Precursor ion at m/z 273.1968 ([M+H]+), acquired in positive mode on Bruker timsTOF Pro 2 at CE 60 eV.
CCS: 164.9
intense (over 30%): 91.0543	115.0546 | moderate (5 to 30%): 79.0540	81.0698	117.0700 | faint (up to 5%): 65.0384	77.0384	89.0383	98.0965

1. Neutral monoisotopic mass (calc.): 272.1889
2. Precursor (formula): C17H25N2O+
3. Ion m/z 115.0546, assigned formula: C9H7+
4. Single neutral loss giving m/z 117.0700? C8H16N2O
5. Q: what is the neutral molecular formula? C17H24N2O
6. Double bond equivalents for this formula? 7
7. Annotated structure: CC(=O)NC1CCC(NCC2Cc3ccccc32)CC1
